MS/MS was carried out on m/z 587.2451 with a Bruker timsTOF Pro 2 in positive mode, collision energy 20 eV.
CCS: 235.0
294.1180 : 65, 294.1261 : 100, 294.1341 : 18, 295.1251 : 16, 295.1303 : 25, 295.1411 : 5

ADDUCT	[2M+H]+
FORMULA	C14H19N3O2S
FRAGMENTS	294.1261 C14H20N3O2S+
